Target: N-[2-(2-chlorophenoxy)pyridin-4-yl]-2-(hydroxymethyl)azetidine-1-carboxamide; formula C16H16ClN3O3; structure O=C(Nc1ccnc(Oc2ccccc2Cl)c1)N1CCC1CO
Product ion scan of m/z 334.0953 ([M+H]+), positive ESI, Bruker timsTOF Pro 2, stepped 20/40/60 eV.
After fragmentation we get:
{"peaks": [[88.0768, 5, "C4H10NO+"], [91.0300, 3], [119.0247, 12, "C6H3N2O+"], [184.0637, 2], [211.0510, 16, "C12H7N2O2+"], [221.0486, 6, "C11H10ClN2O+"], [247.0279, 100, "C12H8ClN2O2+"], [334.0958, 29, "C16H17ClN3O3+"]]}
